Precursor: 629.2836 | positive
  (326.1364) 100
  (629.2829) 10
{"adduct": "[2M+Na]+", "neutral_mass": "303.1471", "formula": "C17H21NO4", "precursor_ion": "C34H42N2NaO8+", "fragments": "326.1364 C17H21NNaO4+", "instrument": "Bruker timsTOF Pro 2", "collision_energy": "20 eV", "ccs": "245.4"}
